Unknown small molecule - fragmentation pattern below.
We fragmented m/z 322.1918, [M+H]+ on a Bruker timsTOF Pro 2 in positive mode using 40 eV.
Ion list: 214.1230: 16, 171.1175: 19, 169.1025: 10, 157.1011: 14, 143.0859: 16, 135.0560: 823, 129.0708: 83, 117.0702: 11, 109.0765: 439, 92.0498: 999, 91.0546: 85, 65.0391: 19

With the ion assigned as [M+H]+, the free molecule has mass 322.1918 - 1.0073 = 321.1845.
Mass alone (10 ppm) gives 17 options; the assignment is C20H23N3O, error +1.3 ppm, RDBE 11.
Here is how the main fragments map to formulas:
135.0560 C7H7N2O+, loss of C13H17N
129.0708 C10H9+, loss of C10H15N3O
109.0765 C6H9N2+, loss of C14H15NO
92.0498 C6H6N+, loss of C14H18N2O
91.0546 C7H7+, loss of C13H17N3O
Which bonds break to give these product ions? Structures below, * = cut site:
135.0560 *C(=O)NCc1ccccn1
109.0765 *NCc1ccccn1
92.0498 *Cc1ccccn1
Verdict: O=C(NCc1ccccn1)N1CC2CCCCC21c1ccccc1 (formula C20H23N3O).
